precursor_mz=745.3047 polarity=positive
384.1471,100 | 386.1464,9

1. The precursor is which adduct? [2M+Na]+
2. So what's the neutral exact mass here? 361.1572
3. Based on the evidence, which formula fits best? C17H23N5O2S
4. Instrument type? Bruker timsTOF Pro 2
5. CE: stepped 20/40/60 eV
6. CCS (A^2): 257.7
